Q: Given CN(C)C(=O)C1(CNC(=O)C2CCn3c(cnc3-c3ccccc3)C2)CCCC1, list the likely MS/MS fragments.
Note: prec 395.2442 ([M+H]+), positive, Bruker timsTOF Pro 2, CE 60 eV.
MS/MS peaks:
small peaks, below 5%: 242.129 [C14H16N3O+] | mid-size peaks, 5-30%: 254.129 [C15H16N3O+],157.076 [C10H9N2+],322.192 [C20H24N3O+],225.103 [C14H13N2O+],94.066 [C6H8N+] | big peaks, above 30% of base peak: 197.108 [C13H13N2+]
Ion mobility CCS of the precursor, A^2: 193.5
